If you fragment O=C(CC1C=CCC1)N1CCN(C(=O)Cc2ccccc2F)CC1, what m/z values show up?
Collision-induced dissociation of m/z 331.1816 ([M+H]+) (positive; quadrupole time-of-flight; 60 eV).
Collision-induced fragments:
67.055	4	C5H7+
79.055	4
81.071	5	C6H9+
83.030	10
87.092	26	C4H11N2+
109.045	100	C7H6F+
Ion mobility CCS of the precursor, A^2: 179.6
